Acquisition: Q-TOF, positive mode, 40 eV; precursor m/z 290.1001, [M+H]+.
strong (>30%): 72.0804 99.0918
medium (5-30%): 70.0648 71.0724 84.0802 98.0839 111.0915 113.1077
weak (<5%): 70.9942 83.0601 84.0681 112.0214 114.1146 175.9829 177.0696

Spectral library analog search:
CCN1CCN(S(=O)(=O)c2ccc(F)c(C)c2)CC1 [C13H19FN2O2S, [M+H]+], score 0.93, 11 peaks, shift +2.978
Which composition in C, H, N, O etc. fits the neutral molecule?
C11H19N3O2S2
Total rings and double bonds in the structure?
4
Anyone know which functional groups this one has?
tertiary amine; sulfonamide; piperazine; thiazole
SMILES:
N1(S(=O)(=O)c2sc(C)nc2C)CCN(CC)CC1
State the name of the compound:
1-[(2,4-dimethyl-1,3-thiazol-5-yl)sulfonyl]-4-ethylpiperazine
